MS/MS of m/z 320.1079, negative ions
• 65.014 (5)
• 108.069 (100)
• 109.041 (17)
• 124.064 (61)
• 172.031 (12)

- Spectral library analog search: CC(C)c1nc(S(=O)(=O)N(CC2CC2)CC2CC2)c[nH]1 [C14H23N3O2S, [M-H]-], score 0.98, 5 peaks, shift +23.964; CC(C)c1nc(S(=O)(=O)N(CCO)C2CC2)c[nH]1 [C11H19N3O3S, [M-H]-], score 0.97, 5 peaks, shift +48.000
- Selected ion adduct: [M-H]-
- Formula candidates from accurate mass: C15H19N3O3S (+1.4 ppm), C16H12FN7 (+4.2 ppm), C15H16FN3O4 (+8.4 ppm); 51 CHNOPSFCl formulas within 10 ppm
- Identify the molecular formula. C15H19N3O3S
- Unsaturation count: 8
- Putative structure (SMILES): n1c(S(=O)(=O)N2CC(C)Oc3ccccc32)c[nH]c1C(C)C
- MS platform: Bruker timsTOF Pro 2
- Energy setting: 40 eV
- Collision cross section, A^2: 245.7
